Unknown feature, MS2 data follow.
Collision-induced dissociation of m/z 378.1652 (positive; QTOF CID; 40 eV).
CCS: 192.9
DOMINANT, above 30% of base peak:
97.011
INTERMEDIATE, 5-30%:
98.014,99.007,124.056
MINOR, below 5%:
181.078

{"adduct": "[M+H]+", "precursor_ion": "C19H25FN3O2S+", "fragments": "181.078 C9H10FN2O+; 124.056 C7H7FN+; 97.011 C5H5S+", "formula": "C19H24FN3O2S", "rdbe": "9", "smiles": "CC(C)(C)N(CC(=O)NCc1cccs1)CC(=O)Nc1ccc(F)cc1"}
